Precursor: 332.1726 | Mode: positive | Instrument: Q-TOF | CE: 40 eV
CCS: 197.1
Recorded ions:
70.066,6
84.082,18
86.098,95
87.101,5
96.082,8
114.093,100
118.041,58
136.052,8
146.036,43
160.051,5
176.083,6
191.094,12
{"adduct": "[M+H]+", "neutral_mass": "331.1644", "precursor_ion": "C16H22N5O3+", "fragments": "191.094 C9H11N4O+, 146.036 C7H4N3O+, 136.052 C6H6N3O+, 118.041 C6H4N3+, 114.093 C6H12NO+, 96.082 C6H10N+, 86.098 C5H12N+, 84.082 C5H10N+", "formula": "C16H21N5O3", "smiles": "CC1CN(C)CC(c2nc(-c3ccc(C(=O)N(C)C)nc3)no2)O1", "name": "5-{5-[(2R,6R)-4,6-dimethylmorpholin-2-yl]-1,2,4-oxadiazol-3-yl}-N,N-dimethylpyridine-2-carboxamide"}
